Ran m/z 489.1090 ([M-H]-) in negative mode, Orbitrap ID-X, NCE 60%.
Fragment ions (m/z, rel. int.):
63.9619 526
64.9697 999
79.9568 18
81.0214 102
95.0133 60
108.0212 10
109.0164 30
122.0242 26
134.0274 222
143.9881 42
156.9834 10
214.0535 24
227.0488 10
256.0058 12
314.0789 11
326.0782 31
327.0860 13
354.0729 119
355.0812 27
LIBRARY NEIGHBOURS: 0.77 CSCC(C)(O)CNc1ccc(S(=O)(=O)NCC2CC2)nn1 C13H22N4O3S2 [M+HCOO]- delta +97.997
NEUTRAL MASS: 490.1174
FORMULA: C24H21F3N2O4S
FRAGMENTS: 134.0274 C4H8NO2S-, 64.9697 HO2S-, 63.9619 O2S-
SMILES: O=C(Cn1cc(S(=O)(=O)N2CCCC2)ccc1=O)c1ccc(-c2cccc(C(F)(F)F)c2)cc1
NAME: TBOPP
